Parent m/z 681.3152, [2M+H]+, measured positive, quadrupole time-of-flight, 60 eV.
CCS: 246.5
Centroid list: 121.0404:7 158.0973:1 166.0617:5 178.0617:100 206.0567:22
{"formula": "C18H20N4O3", "smiles": "CCc1cccc(C)c1NC(=O)Cn1c(=O)c(C#N)c(C)n(C)c1=O"}
